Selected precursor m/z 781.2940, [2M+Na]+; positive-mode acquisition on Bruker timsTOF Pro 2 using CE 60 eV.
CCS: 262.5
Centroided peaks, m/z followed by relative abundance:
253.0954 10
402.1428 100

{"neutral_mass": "379.1532", "formula": "C21H21N3O4", "precursor_ion": "C42H42N6NaO8+", "fragments": "402.1428 C21H21N3NaO4+; 253.0954 C13H14N2NaO2+", "smiles": "C1(=O)COc2ccccc2N1CCC(=O)Nc1cccc(N2CCCC2=O)c1"}
